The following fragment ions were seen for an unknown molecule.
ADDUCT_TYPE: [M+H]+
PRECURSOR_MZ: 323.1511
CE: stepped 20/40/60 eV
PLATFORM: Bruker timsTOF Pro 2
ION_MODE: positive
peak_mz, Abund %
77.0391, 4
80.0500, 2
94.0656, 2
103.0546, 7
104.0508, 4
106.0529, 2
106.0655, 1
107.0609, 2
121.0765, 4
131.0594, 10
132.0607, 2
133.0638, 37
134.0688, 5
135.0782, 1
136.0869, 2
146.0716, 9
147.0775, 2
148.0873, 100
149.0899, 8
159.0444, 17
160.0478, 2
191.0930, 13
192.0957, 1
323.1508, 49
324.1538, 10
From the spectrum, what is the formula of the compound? C18H18N4O2. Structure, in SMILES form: Cc1c(C(=O)N2CCCC2c2ccc(N)nn2)oc2ccccc12.
